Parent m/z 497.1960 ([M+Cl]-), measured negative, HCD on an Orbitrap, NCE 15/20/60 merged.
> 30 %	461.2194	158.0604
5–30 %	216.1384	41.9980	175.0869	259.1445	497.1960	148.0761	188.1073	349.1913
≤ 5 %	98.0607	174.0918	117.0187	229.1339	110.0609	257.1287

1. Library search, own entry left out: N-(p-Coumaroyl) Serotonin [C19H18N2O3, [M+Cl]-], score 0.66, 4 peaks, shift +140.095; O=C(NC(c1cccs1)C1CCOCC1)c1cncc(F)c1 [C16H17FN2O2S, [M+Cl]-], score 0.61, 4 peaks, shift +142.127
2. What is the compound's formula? C26H30N4O4
3. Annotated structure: Cc1cc(C)cc(C(=O)N2CCCC(C(=O)NCc3cccc(C4(C)NC(=O)NC4=O)c3)C2)c1
